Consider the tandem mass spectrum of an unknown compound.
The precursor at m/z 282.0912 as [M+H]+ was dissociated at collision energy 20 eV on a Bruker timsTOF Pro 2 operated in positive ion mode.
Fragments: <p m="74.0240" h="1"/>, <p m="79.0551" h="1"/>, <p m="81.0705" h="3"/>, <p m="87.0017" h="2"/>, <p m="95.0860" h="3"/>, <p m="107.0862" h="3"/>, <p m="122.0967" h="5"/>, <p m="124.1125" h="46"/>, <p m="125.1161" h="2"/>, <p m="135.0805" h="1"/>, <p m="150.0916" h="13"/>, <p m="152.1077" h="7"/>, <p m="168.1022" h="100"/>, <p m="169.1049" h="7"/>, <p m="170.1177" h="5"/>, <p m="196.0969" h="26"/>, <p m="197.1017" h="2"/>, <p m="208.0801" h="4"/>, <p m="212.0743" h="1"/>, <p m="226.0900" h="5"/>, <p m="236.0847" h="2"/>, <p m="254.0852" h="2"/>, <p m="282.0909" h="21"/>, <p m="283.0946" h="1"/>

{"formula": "C12H15N3O3S", "smiles": "O=C(O)C1CC2CCCCC2N1C(=O)c1cnns1"}
